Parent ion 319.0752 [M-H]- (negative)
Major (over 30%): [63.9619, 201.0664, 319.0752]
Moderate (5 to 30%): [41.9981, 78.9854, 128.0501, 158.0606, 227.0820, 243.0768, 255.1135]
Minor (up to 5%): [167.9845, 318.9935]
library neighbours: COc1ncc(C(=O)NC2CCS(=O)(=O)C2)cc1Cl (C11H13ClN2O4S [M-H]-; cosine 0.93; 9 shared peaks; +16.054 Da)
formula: C15H16N2O4S
precursor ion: C15H15N2O4S-
fragments: 201.0664 C11H9N2O2-, 78.9854 CH3O2S-, 63.9619 O2S-
diagnostic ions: 41.9981 = cyanate
groups: amide; sulfone; methoxy; benzene ring; pyridine
smiles: COc1ccc2nccc(C(=O)NC3CCS(=O)(=O)C3)c2c1
instrument: Orbitrap ID-X
collision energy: merged NCE 20/30/60
